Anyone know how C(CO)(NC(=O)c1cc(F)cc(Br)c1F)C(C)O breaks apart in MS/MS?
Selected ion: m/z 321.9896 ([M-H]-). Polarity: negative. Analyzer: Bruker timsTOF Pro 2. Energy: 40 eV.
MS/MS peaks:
m/z;I;assignment
78.920;100;Br-
84.048;6;
86.023;7;C3H4NO2-
86.059;3;C4H8NO-
100.041;3;C4H6NO2-
190.930;5;C6H2BrF2-
